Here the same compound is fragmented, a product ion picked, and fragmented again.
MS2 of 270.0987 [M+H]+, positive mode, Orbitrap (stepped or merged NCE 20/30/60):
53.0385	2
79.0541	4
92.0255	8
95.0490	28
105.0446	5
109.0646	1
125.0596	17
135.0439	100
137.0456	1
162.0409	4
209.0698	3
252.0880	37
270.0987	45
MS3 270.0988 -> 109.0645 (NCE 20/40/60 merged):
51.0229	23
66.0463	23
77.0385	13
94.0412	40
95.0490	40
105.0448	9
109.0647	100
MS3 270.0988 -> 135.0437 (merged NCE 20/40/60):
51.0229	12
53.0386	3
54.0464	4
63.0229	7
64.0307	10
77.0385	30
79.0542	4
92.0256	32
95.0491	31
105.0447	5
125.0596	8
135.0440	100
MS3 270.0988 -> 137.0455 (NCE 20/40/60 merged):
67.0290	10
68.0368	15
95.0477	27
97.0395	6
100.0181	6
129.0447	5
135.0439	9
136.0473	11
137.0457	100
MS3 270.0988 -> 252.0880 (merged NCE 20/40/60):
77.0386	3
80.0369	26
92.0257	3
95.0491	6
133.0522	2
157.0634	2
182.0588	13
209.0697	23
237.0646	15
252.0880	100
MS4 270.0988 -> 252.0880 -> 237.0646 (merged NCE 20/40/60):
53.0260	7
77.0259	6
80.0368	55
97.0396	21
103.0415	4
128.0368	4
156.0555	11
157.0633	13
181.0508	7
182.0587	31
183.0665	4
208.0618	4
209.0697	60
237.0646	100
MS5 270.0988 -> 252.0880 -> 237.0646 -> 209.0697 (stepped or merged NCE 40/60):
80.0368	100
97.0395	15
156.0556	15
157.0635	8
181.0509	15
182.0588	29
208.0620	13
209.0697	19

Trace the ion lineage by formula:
C13H12N5O2+ -(C6H3N5O)-> C7H9O+
C13H12N5O2+ -(C5H5N5)-> C8H7O2+
C13H12N5O2+ -(H2O)-> C13H10N5O+ -(CH3)-> C12H7N5O+ -(CO)-> C11H7N5+
{"formula": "C13H11N5O2", "name": "4-methoxy-N-{[1,2,4]triazolo[1,5-a]pyrimidin-2-yl}benzamide", "smiles": "COc1ccc(C(=O)Nc2nc3ncccn3n2)cc1"}
